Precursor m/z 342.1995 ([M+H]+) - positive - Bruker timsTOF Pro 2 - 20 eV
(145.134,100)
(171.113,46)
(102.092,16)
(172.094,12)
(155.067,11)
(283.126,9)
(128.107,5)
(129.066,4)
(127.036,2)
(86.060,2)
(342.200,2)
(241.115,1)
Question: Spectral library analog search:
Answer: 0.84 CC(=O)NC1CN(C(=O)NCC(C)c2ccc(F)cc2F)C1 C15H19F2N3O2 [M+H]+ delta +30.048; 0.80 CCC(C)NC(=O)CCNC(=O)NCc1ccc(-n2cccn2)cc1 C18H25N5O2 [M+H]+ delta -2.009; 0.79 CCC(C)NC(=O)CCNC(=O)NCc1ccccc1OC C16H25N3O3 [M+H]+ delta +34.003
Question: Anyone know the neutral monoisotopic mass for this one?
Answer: 341.1915
Question: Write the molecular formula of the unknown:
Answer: C17H25F2N3O2
Question: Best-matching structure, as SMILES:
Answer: CCC(NC(=O)NC(C)CC(=O)NC(C)C)c1cc(F)ccc1F
